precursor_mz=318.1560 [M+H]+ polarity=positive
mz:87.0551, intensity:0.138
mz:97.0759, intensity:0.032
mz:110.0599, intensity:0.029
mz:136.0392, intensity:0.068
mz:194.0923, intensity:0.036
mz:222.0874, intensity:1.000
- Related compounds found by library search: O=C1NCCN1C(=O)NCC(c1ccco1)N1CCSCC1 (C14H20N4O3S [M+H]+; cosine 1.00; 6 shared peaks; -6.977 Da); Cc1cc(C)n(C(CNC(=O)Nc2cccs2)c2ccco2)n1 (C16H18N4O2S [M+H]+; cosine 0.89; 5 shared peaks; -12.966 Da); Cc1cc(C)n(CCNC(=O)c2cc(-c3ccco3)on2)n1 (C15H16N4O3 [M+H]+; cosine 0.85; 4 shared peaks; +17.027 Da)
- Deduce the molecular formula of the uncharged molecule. C15H19N5O3
- Annotate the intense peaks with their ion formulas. 222.0874 C10H12N3O3+, 194.0923 C9H12N3O2+, 136.0392 C7H6NO2+, 97.0759 C5H9N2+, 87.0551 C3H7N2O+
- What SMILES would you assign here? Cc1cc(C)n(C(CNC(=O)N2CCNC2=O)c2ccco2)n1
- Which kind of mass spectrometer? Orbitrap ID-X
- Collision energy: NCE 20
